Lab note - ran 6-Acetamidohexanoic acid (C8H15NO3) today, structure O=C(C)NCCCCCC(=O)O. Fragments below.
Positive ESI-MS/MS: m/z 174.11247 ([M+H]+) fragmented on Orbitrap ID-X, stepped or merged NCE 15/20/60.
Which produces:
114.09126 (100, C6H12NO+), 69.06971 (9, C5H9+), 79.05405 (8, C6H7+), 44.01305 (4, CH2NO+), 96.08065 (4, C6H10N+), 41.03854 (4, C3H5+), 55.05413 (3, C4H7+), 43.01782 (2, C2H3O+)
